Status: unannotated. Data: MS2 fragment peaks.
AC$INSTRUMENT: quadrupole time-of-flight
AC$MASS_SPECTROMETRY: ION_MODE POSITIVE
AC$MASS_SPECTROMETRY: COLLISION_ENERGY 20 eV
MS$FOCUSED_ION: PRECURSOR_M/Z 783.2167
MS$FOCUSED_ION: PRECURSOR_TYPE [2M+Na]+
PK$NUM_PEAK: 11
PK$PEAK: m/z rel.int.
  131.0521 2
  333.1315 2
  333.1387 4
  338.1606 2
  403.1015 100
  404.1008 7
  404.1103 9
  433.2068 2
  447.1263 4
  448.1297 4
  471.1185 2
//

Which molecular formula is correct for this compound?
C19H16N4O5
Which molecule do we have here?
N-[(1,3-dioxaindan-5-yl)methyl]-N-methyl-1-(4-nitrophenyl)-1H-pyrazole-3-carboxamide
Q: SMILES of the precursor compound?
CN(Cc1ccc2c(c1)OCO2)C(=O)c1ccn(-c2ccc([N+](=O)[O-])cc2)n1
